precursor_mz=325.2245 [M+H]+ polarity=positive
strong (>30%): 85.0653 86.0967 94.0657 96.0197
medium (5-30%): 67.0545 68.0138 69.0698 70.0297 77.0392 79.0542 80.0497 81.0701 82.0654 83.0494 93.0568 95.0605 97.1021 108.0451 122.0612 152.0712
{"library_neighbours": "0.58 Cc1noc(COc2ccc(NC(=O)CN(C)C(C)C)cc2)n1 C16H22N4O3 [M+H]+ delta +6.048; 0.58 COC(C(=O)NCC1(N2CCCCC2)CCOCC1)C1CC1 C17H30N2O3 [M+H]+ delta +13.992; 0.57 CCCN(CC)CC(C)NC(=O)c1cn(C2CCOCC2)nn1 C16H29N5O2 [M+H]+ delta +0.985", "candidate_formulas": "C13H29FN4O4 (-0.2 ppm), C16H28N4O3 (+3.3 ppm), C10H29N8O2P (+6.5 ppm), C13H30ClFN6 (-10.0 ppm); 17 CHNOPSFCl formulas within 10 ppm", "formula": "C16H28N4O3", "fragments": "96.0197 C3H2N3O+; 94.0657 C6H8N+; 86.0967 C5H12N+", "rdbe": "5", "smiles": "C1CC(n2cc(C(=O)NC(CCOC)C(C)(C)C)nn2)CCO1", "instrument": "Bruker timsTOF Pro 2", "collision_energy": "60 eV"}
